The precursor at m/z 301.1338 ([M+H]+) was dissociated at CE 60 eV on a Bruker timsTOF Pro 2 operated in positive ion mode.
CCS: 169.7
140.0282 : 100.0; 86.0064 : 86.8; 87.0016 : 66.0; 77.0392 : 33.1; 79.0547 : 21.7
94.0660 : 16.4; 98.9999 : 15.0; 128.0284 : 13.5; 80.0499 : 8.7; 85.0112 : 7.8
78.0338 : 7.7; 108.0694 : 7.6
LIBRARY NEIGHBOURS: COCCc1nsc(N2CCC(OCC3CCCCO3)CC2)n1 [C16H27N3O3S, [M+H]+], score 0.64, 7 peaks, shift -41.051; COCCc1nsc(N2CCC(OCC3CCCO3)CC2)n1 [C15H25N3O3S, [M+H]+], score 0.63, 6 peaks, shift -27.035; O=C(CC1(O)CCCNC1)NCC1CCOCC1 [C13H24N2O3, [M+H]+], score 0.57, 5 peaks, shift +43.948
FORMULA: C12H20N4O3S
SMILES: COC(C)c1nsc(NCC2(C(N)=O)CCOCC2)n1
